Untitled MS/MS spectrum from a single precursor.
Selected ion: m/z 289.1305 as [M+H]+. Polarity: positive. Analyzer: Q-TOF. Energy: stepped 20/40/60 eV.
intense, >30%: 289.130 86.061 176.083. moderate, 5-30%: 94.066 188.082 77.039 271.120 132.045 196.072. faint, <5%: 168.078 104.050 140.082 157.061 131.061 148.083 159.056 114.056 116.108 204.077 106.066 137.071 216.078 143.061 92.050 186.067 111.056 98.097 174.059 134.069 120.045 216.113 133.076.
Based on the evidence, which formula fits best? C14H16N4O3. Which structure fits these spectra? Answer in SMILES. O=C(Cc1noc(C2CNCCO2)n1)Nc1ccccc1. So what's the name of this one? 2-{5-[(2R)-morpholin-2-yl]-1,2,4-oxadiazol-3-yl}-N-phenylacetamide.
